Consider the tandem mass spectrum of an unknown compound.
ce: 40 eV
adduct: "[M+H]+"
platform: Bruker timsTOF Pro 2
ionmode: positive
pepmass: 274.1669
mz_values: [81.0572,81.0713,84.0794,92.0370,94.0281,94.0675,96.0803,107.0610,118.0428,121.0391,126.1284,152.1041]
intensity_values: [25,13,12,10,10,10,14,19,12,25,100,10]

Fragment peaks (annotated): 126.1284 C8H16N+, 96.0803 C6H10N+, 84.0794 C5H10N+, 81.0713 C6H9+, 81.0572 C5H7N+
m/z 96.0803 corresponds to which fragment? C6H10N+
For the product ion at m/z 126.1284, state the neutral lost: C6H4N4O
Molecular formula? C14H19N5O
From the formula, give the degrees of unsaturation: 8
Groups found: amide; pyridine
Assigned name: 2-ethyl-1-{[1,2,3,4]tetrazolo[1,5-a]pyridine-6-carbonyl}azepane
What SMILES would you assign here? CCC1CCCCCN1C(=O)c1ccc2nnnn2c1
